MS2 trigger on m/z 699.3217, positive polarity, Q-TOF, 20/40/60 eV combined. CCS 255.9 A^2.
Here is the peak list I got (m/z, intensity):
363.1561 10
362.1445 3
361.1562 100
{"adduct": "[2M+Na]+", "formula": "C17H26N2O3S"}
